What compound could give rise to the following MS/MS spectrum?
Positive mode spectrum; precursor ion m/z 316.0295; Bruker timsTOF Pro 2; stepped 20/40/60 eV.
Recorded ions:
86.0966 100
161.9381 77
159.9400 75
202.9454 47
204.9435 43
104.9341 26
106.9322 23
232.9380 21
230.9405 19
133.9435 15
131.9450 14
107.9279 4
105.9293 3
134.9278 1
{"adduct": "[M+H]+", "precursor_ion": "C11H15BrN3O3+", "formula": "C11H14BrN3O3", "groups": "amide, pyrimidine, aryl bromide", "smiles": "CCN(C(=O)Cn1cc(Br)c(=O)[nH]c1=O)C1CC1"}
